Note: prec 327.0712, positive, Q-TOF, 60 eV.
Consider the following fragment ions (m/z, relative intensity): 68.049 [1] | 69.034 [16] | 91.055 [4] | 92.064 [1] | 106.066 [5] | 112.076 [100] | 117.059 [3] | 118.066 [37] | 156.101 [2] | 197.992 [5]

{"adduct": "[M+H]+", "neutral_mass": "326.0630", "precursor_ion": "C14H20BrN2O2+", "fragments": "197.992 C8H9BrN+, 118.066 C8H8N+, 112.076 C6H10NO+, 106.066 C7H8N+, 69.034 C4H5O+", "formula": "C14H19BrN2O2", "rdbe": "6", "groups": "amide; aniline nitrogen; benzene ring; aryl bromide", "smiles": "CC1OCCC1C(=O)NCCNc1cccc(Br)c1"}
